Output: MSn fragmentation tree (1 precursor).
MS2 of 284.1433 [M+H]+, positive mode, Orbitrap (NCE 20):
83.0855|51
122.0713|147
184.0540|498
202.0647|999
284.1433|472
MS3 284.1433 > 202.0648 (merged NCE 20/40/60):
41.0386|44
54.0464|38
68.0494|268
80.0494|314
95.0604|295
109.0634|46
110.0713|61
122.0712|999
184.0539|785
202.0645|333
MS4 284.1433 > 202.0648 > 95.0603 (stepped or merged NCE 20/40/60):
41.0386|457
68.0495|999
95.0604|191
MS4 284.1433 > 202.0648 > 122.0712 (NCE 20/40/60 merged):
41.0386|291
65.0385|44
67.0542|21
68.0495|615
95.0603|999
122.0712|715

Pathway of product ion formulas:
C13H22N3O2S+ -(C6H10)-> C7H12N3O2S+ -(CH4O2S)-> C6H8N3+
formula	C13H21N3O2S
smiles	O=S(=O)(CCn1cc(C2CC2)nn1)C1CCCCC1
